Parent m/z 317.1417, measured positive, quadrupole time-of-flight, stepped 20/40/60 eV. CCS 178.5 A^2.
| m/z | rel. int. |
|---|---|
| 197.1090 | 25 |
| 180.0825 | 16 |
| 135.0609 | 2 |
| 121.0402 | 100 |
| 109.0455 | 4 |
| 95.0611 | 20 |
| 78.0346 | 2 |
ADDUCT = [M+H]+
FORMULA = C16H17FN4O2
SMILES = C(NC(=O)Nc1ccncc1)C(Cc1ccc(F)cc1)C(N)=O
